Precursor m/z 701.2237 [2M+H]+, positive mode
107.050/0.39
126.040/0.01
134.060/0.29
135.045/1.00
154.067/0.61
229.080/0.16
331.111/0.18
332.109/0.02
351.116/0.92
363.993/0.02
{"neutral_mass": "350.1078", "formula": "C17H16F2N2O4", "rdbe": "10", "groups": "urea, benzene ring", "smiles": "O=C(NCc1ccc2c(c1)OCO2)NCc1ccccc1OC(F)F", "instrument": "Bruker timsTOF Pro 2", "collision_energy": "40 eV", "ccs": "248.0"}
